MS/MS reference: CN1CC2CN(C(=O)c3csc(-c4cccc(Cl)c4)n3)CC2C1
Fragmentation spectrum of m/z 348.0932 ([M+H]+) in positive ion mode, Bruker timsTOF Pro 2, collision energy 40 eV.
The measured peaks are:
221.978 / 100; 348.095 / 36; 223.994 / 21; 193.983 / 12; 207.999 / 10; 96.082 / 5; 125.108 / 4; 82.065 / 3
